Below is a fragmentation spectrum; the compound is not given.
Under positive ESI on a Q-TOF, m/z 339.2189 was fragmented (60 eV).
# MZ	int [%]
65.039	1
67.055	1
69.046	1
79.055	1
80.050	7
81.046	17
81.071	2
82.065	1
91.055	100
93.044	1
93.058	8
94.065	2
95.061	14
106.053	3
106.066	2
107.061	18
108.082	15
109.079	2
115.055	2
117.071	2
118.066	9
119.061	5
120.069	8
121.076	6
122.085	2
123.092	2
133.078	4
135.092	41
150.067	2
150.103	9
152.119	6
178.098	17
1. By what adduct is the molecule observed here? [M+H]+
2. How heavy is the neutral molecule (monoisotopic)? 338.2107
3. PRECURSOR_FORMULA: C20H27N4O+
4. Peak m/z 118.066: C8H8N+
5. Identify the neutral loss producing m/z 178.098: C11H15N
6. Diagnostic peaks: 91.055 = benzyl/tropylium
7. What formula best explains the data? C20H26N4O
8. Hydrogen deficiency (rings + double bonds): 10
9. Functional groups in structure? urea; benzene ring; piperidine; imidazole
10. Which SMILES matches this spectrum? O=C(NC(c1ccccc1)C1CCC1)N1CCC(c2c[nH]cn2)CC1
